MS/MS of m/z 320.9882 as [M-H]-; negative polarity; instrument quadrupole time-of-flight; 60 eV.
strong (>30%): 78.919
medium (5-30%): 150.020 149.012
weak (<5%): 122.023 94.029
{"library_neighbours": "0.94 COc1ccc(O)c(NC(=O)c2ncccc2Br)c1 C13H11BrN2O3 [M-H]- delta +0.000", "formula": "C13H11BrN2O3", "fragments": "150.020 C7H4NO3-, 149.012 C7H3NO3-, 78.919 Br-", "diagnostic_ions": "78.919 = bromide", "rdbe": "9", "smiles": "COc1cccc(NC(=O)c2ccc(Br)cn2)c1O"}
